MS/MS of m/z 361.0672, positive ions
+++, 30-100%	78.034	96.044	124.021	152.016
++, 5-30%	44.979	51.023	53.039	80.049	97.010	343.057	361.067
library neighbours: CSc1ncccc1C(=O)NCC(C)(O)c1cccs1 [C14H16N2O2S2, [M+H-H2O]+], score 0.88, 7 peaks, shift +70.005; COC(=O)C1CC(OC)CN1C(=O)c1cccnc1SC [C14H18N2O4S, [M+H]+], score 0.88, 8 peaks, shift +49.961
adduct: [M+H]+
formula: C17H16N2O3S2
precursor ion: C17H17N2O3S2+
fragments: 152.016 C7H6NOS+; 96.044 C5H6NO+; 78.034 C5H4N+
groups: amide; alcohol; thioether; pyridine; furan; thiophene
smiles: CSc1ncccc1C(=O)NCC(O)(c1ccoc1)c1cccs1
instrument: Orbitrap ID-X, MSn scans merged into one pseudo-MS2
collision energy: merged NCE 20/30/40/60
